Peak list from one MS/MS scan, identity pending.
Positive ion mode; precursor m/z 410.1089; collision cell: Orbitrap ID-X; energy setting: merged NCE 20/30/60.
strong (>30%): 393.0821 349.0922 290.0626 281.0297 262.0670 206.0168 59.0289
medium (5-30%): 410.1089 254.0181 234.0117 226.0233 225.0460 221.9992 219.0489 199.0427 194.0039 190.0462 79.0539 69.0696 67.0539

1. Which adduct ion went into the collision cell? [M+H]+
2. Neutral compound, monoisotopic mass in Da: 409.1005
3. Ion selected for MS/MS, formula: C19H19ClF2N3O3+
4. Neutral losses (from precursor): H3N (ammonia) to 393.0821
5. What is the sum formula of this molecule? C19H18ClF2N3O3
6. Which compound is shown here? Sitafloxacin
7. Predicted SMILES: NC1CN(c2c(F)cc3c(=O)c(C(=O)O)cn(C4CC4F)c3c2Cl)CC12CC2
